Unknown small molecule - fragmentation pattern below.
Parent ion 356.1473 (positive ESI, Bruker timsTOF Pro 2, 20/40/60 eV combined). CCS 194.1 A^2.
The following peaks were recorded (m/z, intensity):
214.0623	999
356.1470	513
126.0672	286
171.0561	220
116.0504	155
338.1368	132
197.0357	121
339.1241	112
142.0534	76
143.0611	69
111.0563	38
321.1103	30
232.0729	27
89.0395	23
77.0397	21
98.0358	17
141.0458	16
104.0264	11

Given [M+H]+, one obtains M = 356.1473 - 1.0073 = 355.1400 Da.
63 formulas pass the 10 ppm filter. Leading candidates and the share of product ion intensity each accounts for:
C9H23ClN9O2P -0.2 ppm, 89%
C11H20F3N7OS -0.5 ppm, 80%
C16H17N7O3 +2.1 ppm, 99%
C14H27FNO4PS +5.0 ppm, 84%
The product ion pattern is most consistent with C16H17N7O3 (mass error +2.1 ppm, RDBE 12).
Fragment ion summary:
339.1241 C16H15N6O3+, loss of ammonia (H3N)
338.1368 C16H16N7O2+, loss of water (H2O)
214.0623 C11H8N3O2+, loss of C5H10N4O
197.0357 C11H5N2O2+, loss of C5H13N5O
171.0561 C10H7N2O+, loss of C6H11N5O2
142.0534 C9H6N2+, loss of C7H12N5O3
126.0672 C5H8N3O+, loss of C11H10N4O2
Substructures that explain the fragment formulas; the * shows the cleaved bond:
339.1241 *C(=O)c1cc(C(=O)NCCCc2nc(=O)[nH][nH]2)nn1-c1ccccc1
214.0623 *C(=O)c1cc(C(N)=O)n(-c2ccccc2)n1
197.0357 *C(=O)c1cc(C(*)=O)n(-c2ccccc2)n1
142.0534 *c1cc(*)n(-c2ccccc2)n1
Our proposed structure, c1(C(N)=O)cc(C(=O)NCCCc2nc(=O)[nH][nH]2)nn1-c1ccccc1, matches the formula C16H17N7O3.
